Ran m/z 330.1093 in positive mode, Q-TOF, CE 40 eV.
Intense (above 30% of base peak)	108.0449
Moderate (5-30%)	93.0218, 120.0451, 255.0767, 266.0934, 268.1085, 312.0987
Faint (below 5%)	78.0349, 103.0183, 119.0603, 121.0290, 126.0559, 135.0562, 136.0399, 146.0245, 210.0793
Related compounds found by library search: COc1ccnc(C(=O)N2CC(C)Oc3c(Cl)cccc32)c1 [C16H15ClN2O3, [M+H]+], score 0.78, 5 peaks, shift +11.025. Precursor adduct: [M+H]+. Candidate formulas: C17H11N7O (-1.5 ppm), C16H15N3O5 (+2.6 ppm), C8H16F5N3O5 (+3.1 ppm), C9H20FN5O3S2 (+8.7 ppm); 59 CHNOPSFCl formulas within 10 ppm. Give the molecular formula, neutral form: C16H15N3O5. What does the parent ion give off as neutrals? H2O (water) to 312.0987; C2H5NO2 (glycine) to 255.0767. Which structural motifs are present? carboxylic acid; amide; methoxy; benzene ring; pyridine. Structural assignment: COc1ccnc(C(=O)Nc2ccc(C(=O)NCC(=O)O)cc2)c1.
